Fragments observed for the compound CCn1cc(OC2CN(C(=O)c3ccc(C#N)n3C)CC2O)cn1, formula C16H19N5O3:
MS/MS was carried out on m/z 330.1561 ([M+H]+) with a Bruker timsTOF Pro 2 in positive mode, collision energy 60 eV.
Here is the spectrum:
mz,intensity,formula
64.019,4,C4H2N+
78.035,31,C5H4N+
85.041,8,C3H5N2O+
105.045,18,C6H5N2+
113.071,6,C5H9N2O+
119.061,2,C7H7N2+
133.040,100,C7H5N2O+
CCS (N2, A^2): 186.5
